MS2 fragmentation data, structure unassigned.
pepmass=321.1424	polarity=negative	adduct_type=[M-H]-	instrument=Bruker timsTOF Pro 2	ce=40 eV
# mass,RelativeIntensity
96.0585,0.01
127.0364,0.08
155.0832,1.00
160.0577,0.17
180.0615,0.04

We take [M-H]-, so the intact neutral weighs 321.1424 + 1.0073 = 322.1497 Da.
38 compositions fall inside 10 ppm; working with C17H20F2N2O2 (+1.2 ppm; RDBE 8).
Fragment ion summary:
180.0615 C10H8F2N-, loss of C7H11NO2
155.0832 C7H11N2O2-, loss of C10H8F2
127.0364 C7H5F2-, loss of C10H14N2O2
The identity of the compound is CN1C(=O)CCCC1C(=O)NC1CCCc2c(F)cc(F)cc21, formula C17H20F2N2O2.
